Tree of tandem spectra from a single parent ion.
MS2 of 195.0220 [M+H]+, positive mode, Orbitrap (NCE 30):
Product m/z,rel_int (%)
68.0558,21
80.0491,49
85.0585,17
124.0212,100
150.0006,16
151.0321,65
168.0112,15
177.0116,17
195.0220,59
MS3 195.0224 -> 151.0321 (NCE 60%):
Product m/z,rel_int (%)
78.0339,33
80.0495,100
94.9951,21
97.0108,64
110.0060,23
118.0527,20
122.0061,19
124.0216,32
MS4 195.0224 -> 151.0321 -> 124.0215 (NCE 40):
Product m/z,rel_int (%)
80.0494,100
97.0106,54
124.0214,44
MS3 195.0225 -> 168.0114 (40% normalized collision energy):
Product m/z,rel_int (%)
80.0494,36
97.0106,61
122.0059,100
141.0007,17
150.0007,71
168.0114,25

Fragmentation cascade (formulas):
C8H7N2O2S+ -(CO2)-> C7H7N2S+ -(CHN)-> C6H6NS+
C8H7N2O2S+ -(CHN)-> C7H6NO2S+
- Which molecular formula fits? C8H6N2O2S
- Molecular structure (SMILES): O=C(O)c1ccc(-c2cn[nH]c2)s1
